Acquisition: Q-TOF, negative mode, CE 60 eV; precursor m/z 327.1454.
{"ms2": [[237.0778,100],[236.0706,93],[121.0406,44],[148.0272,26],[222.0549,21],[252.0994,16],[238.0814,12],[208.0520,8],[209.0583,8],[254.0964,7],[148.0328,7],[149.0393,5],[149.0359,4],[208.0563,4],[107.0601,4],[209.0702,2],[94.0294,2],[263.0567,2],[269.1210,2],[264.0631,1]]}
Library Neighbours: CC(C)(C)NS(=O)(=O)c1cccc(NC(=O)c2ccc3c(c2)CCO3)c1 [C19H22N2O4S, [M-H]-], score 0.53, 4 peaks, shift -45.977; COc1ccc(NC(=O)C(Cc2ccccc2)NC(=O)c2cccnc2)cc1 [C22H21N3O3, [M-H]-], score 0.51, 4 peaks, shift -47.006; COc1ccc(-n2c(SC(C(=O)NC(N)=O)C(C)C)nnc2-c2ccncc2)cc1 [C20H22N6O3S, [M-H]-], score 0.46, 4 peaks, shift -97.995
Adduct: [M-H]-
Formula: C17H20N4O3
Smiles: COc1ccc(NC(C)=O)c(NC(=O)c2ccc(N(C)C)nc2)c1
